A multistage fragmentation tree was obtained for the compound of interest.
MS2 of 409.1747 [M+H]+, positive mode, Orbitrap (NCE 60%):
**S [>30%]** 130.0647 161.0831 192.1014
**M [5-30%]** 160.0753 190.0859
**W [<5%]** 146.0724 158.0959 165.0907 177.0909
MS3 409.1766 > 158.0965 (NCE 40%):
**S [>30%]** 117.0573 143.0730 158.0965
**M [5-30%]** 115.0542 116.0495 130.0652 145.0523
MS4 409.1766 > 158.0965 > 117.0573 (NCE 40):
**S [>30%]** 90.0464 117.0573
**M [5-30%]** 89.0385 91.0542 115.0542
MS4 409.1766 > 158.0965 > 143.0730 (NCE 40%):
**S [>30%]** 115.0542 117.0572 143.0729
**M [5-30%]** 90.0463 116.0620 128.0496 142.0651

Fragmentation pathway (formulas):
C23H25N2O5+ -(C12H13NO5)-> C11H12N+ -(C3H5)-> C8H7N+
C23H25N2O5+ -(C12H13NO5)-> C11H12N+ -(CH3)-> C10H9N+
{"formula": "C23H24N2O5", "class": "Tryptamines and derivatives", "smiles": "COc1cc2c(cc1OC)CN(C(=O)CCc1c[nH]c3ccccc13)C(C(=O)O)C2"}
